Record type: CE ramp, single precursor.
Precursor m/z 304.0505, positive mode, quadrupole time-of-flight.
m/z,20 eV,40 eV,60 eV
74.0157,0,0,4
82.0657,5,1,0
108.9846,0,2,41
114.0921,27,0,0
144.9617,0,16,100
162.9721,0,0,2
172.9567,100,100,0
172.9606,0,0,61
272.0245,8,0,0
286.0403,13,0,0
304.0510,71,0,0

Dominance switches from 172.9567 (C7H3Cl2O+) to 144.9617 (C6H3Cl2+) across the collision energy range.
1. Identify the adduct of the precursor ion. [M+H]+
2. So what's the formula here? C13H15Cl2NO3
3. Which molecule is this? [(2S,4R)-1-(2,4-dichlorobenzoyl)-4-methoxypyrrolidin-2-yl]methanol
4. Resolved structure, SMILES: COC1CC(CO)N(C(=O)c2ccc(Cl)cc2Cl)C1
